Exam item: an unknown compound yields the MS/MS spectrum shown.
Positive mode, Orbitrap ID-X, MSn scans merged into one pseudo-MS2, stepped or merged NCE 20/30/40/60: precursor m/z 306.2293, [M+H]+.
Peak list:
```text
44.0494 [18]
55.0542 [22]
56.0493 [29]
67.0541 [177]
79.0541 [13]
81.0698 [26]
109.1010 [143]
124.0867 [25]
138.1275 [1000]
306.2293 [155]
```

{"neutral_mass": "305.2216", "precursor_ion": "C16H28N5O+", "fragments": "138.1275 C9H16N+, 109.1010 C8H13+, 67.0541 C5H7+", "formula": "C16H27N5O", "groups": "amide; secondary amine; piperidine", "smiles": "C(C)n1nc(C)c(CNC(=O)C2NCCC3CCCCC32)n1"}
